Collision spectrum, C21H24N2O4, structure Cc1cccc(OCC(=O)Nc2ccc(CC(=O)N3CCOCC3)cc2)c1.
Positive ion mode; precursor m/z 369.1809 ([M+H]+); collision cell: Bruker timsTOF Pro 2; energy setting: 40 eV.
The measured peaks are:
88.0762:49[C4H10NO+] 91.0546:40[C7H7+] 118.0657:100[C8H8N+] 119.0730:33[C8H9N+] 121.0654:54[C8H9O+] 146.0606:40[C9H8NO+] 148.0765:41[C9H10NO+] 254.1188:39[C16H16NO2+]
